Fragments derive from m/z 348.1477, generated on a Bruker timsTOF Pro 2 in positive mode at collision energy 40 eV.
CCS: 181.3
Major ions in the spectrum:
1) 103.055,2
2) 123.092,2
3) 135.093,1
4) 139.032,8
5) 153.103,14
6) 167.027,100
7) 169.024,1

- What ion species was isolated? [M+H]+
- Give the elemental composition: C18H22ClN3O2
- Connectivity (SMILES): c1(Cl)cc2c(c(CNCC3CCOC3c3cnn(C)c3)c1)OCC2
